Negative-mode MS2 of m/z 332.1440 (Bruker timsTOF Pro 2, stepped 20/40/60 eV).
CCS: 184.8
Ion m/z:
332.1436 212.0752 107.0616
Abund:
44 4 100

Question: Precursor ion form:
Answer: [M-H]-
Question: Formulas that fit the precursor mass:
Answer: C17H23N3O2S (+0.5 ppm), C12H26F2NO5P (-1.2 ppm), C15H25FNO4P (+2.3 ppm), C14H27ClF3NS (+2.4 ppm), C13H23N3O7 (-7.0 ppm); 46 CHNOPSFCl formulas within 10 ppm
Question: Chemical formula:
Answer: C17H23N3O2S
Question: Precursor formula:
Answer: C17H22N3O2S-
Question: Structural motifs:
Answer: sulfonamide, benzene ring
Question: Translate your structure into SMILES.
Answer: Cc1nccnc1CCNS(=O)(=O)c1ccc(CC(C)C)cc1
Question: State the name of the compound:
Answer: 4-(2-methylpropyl)-N-[2-(3-methylpyrazin-2-yl)ethyl]benzene-1-sulfonamide
